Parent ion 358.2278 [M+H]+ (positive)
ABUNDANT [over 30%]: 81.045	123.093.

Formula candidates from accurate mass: C14H25F2N9 (+1.2 ppm), C16H31N5O2S (+1.9 ppm), C15H33ClFN3O3 (+3.0 ppm), C13H29F2N5O4 (+4.9 ppm), C20H33ClFNO (-8.2 ppm); 26 CHNOPSFCl formulas within 10 ppm. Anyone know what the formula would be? C16H31N5O2S. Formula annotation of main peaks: 123.093 C7H11N2+; 81.045 C4H5N2+. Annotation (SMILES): CCCn1cc(CN2CCCN(S(=O)(=O)N(CC)CC)CC2)cn1. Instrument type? Bruker timsTOF Pro 2. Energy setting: 40 eV. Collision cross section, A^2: 184.4.
